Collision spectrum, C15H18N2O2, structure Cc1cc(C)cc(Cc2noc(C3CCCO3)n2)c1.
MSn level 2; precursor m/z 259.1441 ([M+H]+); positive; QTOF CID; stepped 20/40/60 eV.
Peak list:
mz 71.049 intensity 17 (C4H7O+)
mz 91.054 intensity 4 (C7H7+)
mz 107.086 intensity 2 (C8H11+)
mz 119.086 intensity 8 (C9H11+)
mz 134.097 intensity 7
mz 144.081 intensity 3
mz 145.077 intensity 15 (C9H9N2+)
mz 146.084 intensity 42 (C9H10N2+)
mz 161.108 intensity 100 (C10H13N2+)
mz 162.092 intensity 2
mz 259.145 intensity 41 (C15H19N2O2+)
Ion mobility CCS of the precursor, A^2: 161.9
